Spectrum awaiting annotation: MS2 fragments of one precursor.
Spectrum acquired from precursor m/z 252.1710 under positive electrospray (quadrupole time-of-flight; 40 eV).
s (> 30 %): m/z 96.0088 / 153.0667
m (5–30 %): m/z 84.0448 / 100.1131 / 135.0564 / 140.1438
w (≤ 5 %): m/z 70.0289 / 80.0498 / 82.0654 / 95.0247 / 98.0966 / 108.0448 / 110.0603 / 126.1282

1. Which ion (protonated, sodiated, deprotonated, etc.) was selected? [M+H]+
2. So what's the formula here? C13H21N3O2
3. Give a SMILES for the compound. CC1CCN(C(C)CNC(=O)c2ccon2)CC1
